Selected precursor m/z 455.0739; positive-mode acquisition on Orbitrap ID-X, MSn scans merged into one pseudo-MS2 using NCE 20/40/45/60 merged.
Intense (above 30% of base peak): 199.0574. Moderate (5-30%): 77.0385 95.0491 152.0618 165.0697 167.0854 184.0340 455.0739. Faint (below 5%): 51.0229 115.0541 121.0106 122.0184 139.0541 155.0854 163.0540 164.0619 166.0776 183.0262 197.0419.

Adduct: [M+H]+
Formula: C24H20Cl2N2OS
Precursor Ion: C24H21Cl2N2OS+
Fragments: 199.0574 C13H11S+; 197.0419 C13H9S+; 184.0340 C12H8S+; 77.0385 C6H5+
Diagnostic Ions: 77.0385 = phenyl
Class: Aryl thioethers
Smiles: Clc1ccc(C(Cn2ccnc2)OCc2ccc(Sc3ccccc3)cc2)c(Cl)c1
Name: Fenticonazole
